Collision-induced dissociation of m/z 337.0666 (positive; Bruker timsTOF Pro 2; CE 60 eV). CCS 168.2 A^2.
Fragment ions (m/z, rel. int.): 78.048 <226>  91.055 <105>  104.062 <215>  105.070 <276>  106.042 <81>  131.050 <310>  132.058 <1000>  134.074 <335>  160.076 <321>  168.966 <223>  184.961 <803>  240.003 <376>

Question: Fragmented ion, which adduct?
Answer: [M+H]+
Question: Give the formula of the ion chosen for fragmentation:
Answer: C14H18BrN4O+
Question: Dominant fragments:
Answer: 240.003 C10H11BrNO+, 184.961 C7H6BrO+, 160.076 C10H10NO+, 134.074 C7H8N3+, 132.058 C7H6N3+, 131.050 C9H7O+, 105.070 C8H9+, 78.048 C6H6+
Question: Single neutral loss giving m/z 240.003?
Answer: C4H7N3
Question: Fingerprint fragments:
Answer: 91.055 = benzyl/tropylium
Question: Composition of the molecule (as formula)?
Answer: C14H17BrN4O
Question: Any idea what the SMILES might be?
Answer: CCn1ncnc1CN1CCOc2ccc(Br)cc2C1
